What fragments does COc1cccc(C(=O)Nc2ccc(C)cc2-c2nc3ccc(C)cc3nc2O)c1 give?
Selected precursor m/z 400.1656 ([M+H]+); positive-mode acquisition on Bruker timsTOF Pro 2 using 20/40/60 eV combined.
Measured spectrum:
+++, > 30 %: 135.045 [C8H7O2+] | ++, 5–30 %: 77.039 [C6H5+],107.049 [C7H7O+],400.164 [C24H22N3O3+] | +, ≤ 5 %: 92.026
Ion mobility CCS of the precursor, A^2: 200.2
